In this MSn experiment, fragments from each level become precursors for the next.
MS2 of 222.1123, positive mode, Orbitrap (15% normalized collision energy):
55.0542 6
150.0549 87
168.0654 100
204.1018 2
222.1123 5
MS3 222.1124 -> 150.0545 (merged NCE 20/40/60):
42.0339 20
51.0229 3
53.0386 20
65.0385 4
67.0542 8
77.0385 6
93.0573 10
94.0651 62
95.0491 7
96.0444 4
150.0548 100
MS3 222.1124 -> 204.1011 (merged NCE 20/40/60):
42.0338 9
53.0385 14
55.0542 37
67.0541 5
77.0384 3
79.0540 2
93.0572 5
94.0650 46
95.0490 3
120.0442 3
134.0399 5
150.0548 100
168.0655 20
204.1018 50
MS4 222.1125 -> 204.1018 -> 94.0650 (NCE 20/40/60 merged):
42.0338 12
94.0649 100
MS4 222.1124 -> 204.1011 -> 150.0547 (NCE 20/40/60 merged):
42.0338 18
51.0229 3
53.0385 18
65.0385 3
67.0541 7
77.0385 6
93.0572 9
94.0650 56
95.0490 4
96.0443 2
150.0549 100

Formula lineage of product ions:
C12H16NO3+ -(C4H8O)-> C8H8NO2+
C12H16NO3+ -(H2O)-> C12H14NO2+ -(C6H6O2)-> C6H8N+
C12H16NO3+ -(H2O)-> C12H14NO2+ -(C4H6)-> C8H8NO2+
{"adduct": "[M+H]+", "formula": "C12H15NO3", "smiles": "Cc1cc(C)c(C(=O)O)c(OC2CCC2)n1", "name": "2-cyclobutoxy-4,6-dimethylpyridine-3-carboxylic acid"}
